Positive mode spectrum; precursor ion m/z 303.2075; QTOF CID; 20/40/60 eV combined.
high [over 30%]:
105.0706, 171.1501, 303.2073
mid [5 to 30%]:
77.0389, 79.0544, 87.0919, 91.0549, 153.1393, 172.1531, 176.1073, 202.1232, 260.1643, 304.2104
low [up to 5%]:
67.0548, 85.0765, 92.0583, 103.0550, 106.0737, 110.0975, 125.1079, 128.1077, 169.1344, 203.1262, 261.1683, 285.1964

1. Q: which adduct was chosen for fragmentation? [M+H]+
2. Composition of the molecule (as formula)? C18H26N2O2
3. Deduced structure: O=C(CCc1ccccc1)N1CCN(C2CCCC2O)CC1
